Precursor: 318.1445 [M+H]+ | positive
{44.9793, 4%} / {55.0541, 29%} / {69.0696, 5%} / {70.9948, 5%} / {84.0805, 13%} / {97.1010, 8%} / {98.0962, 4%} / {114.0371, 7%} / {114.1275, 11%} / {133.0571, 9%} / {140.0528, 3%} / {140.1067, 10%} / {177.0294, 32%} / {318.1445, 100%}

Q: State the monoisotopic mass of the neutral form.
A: 317.1373
Q: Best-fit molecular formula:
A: C14H21F2N3OS
Q: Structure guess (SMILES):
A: c1sc(NCC(F)F)nc1CC(=O)N1CCCC(C)C1C
Q: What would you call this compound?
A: 2-{2-[(2,2-difluoroethyl)amino]-1,3-thiazol-4-yl}-1-(2,3-dimethylpiperidin-1-yl)ethan-1-one
Q: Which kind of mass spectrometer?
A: Orbitrap ID-X, MSn scans merged into one pseudo-MS2
Q: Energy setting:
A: merged NCE 15/20/40/45/60
